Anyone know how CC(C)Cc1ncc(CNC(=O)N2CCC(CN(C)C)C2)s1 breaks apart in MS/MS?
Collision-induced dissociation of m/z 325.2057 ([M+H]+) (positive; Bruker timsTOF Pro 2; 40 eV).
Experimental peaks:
pic 112.0219 / 1.00 <C5H6NS+>, pic 155.1185 / 0.42 <C8H15N2O+>, pic 154.0689 / 0.39 <C8H12NS+>, pic 197.0750 / 0.39 <C9H13N2OS+>, pic 98.0063 / 0.14 <C4H4NS+>, pic 142.0690 / 0.09 <C7H12NS+>, pic 84.0813 / 0.04 <C5H10N+>, pic 154.0208 / 0.03 <C6H6N2OS+>, pic 129.1393 / 0.02 <C7H17N2+>, pic 155.0274 / 0.02 <C6H7N2OS+>
